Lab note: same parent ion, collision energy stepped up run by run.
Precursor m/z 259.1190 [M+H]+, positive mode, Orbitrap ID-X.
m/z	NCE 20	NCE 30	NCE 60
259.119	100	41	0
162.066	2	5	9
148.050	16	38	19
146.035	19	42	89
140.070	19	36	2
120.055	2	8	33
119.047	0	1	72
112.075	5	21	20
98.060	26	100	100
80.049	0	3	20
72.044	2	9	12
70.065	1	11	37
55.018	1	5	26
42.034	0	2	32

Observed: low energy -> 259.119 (C13H15N4O2+) base peak; high energy -> 98.060 (C5H8NO+) base peak.
Q: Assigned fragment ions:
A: 148.050 C7H6N3O+, 146.035 C7H4N3O+, 140.070 C7H10NO2+, 120.055 C6H6N3+, 119.047 C6H5N3+, 112.075 C6H10NO+, 98.060 C5H8NO+, 80.049 C5H6N+
Q: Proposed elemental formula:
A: C13H14N4O2
Q: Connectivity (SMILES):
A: c1cn2ncc(C(=O)N3CCOCC34CC4)c2cn1
